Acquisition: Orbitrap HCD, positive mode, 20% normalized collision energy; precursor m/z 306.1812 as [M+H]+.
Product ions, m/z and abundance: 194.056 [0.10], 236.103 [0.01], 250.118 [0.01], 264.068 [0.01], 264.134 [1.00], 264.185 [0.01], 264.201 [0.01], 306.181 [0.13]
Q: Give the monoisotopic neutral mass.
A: 305.1739
Q: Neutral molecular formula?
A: C16H23N3O3
Q: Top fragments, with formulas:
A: 264.134 C13H18N3O3+; 194.056 C8H8N3O3+
Q: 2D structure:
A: CCCOc1ccnc2c1c(=O)n(CCC(C)C)c(=O)n2C
